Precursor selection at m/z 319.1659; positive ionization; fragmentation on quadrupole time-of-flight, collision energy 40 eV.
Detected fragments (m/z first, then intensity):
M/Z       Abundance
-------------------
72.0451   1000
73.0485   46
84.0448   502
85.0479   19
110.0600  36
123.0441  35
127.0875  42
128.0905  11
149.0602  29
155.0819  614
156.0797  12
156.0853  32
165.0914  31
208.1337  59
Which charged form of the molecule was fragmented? [M+H]+
Formulas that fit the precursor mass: C17H22N2O4 (+2.1 ppm), C11H24F2N2O6 (-5.1 ppm), C11H23N6O3P (+5.3 ppm), C7H24Cl2N10 (+7.5 ppm); 33 CHNOPSFCl formulas within 10 ppm
Anyone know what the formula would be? C17H22N2O4
Which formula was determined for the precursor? C17H23N2O4+
Write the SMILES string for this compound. CC1(C)Cc2cccc(OCCNC(=O)C3CCC(=O)N3)c2O1
